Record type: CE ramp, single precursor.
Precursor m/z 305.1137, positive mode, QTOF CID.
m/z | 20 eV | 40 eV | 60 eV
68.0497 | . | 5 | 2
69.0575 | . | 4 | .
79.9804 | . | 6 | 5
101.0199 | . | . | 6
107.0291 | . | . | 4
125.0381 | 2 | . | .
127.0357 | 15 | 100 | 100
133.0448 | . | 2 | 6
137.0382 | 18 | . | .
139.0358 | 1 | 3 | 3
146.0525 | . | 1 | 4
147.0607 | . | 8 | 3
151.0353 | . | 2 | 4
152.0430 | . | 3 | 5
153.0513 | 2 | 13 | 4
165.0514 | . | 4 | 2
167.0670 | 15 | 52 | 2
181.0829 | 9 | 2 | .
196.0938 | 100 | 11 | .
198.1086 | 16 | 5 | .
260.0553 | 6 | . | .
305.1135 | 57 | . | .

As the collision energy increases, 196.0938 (C11H12F2N+) gives way to 127.0357 (C7H5F2+) as the dominant ion.
Adduct	[M+H]+
Fragments	198.1086 C11H14F2N+, 196.0938 C11H12F2N+, 167.0670 C10H9F2+, 153.0513 C9H7F2+, 137.0382 C3H9N2O2S+, 127.0357 C7H5F2+
Formula	C13H18F2N2O2S
Smiles	CCNS(=O)(=O)N1CCCC(c2cc(F)ccc2F)C1
